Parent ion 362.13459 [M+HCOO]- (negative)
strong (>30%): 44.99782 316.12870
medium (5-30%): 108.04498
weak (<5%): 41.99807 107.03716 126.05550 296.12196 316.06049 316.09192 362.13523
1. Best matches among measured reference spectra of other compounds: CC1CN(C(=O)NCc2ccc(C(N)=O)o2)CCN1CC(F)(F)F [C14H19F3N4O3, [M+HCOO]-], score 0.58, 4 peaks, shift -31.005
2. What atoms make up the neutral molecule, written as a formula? C14H18F3N3O2
3. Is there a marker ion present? 41.99807 = cyanate
4. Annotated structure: Cn1cc(C(=O)NC2CCN(CC(F)(F)F)CC2)ccc1=O
5. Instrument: Orbitrap ID-X
6. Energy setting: merged NCE 15/20/60
